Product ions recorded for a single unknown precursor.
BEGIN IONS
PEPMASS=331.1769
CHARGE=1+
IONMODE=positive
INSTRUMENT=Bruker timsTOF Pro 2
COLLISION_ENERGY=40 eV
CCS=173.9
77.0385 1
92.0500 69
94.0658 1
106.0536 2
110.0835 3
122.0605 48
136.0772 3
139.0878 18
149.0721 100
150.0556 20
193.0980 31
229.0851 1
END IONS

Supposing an [M+H]+ ion, M works out to 331.1769 - 1.0073 = 330.1696 Da.
10 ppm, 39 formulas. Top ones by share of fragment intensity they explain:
C10H22N10OS -0.8 ppm, 100%
C17H22N4O3 +1.3 ppm, 100%
C14H23FN4O4 -2.2 ppm, 100%
C15H27N2O4P -3.7 ppm, 100%
C13H18N10O +9.4 ppm, 100%
Candidates C17H22N4O3 and C13H18N10O explain the spectrum equally; C17H22N4O3 is correct (+1.3 ppm, RDBE 9).
The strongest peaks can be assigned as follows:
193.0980 C10H13N2O2+, loss of C7H10N2O
150.0556 C8H8NO2+, loss of C9H15N3O
149.0721 C8H9N2O+, loss of C9H14N2O2
139.0878 C7H11N2O+, loss of C10H12N2O2
122.0605 C7H8NO+, loss of C10H15N3O2
110.0835 C6H10N2+, loss of C11H13N2O3
92.0500 C6H6N+, loss of C11H17N3O3
Bond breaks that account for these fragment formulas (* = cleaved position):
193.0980 *CCN(*)C(=O)c1ncc(C)cc1OC
150.0556 *C(=O)c1ncc(C)cc1OC
149.0721 *COCC(*)c1c(C)n[nH]c1C
139.0878 *OCC(*)c1c(C)n[nH]c1C
ID: COc1cc(C)cnc1C(=O)N1CCOCC1c1c(C)n[nH]c1C  FORMULA: C17H22N4O3
